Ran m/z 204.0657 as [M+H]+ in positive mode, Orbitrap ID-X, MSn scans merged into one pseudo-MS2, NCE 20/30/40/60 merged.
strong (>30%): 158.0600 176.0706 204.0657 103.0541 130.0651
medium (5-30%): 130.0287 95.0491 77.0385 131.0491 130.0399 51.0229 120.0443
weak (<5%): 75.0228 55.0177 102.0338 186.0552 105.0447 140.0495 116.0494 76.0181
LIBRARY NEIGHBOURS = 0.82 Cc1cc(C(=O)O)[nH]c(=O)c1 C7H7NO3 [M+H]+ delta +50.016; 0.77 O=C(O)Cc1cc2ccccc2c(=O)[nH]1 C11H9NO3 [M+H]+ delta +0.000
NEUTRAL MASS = 203.0582
CANDIDATE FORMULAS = C11H9NO3 (+0.9 ppm), C9H11F2NS (+2.0 ppm), C6H12F3NOS (-3.7 ppm), C8H10FNO4 (-4.7 ppm)
FORMULA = C11H9NO3
NAME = 4-Methyl-1-oxo-1,2-dihydroisoquinoline-3-carboxylic acid
SMILES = Cc1c(C(=O)O)[nH]c(=O)c2ccccc12
